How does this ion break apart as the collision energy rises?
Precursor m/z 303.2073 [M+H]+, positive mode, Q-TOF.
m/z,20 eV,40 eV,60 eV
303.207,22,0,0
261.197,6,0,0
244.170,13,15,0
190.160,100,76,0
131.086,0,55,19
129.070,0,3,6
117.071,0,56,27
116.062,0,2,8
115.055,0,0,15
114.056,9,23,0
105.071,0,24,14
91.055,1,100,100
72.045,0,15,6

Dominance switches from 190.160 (C13H20N+) to 91.055 (C7H7+) across the collision energy range.
formula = C18H26N2O2
smiles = CCC(c1ccccc1)C1CCCN1C(=O)CCNC(C)=O
name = N-{3-oxo-3-[2-(1-phenylpropyl)pyrrolidin-1-yl]propyl}acetamide
